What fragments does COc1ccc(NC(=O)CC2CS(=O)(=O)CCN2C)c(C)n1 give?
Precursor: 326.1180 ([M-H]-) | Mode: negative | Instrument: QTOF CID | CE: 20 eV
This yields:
162.059 100
326.119 32
119.017 17
131.017 17
234.125 8
220.109 4
295.076 2
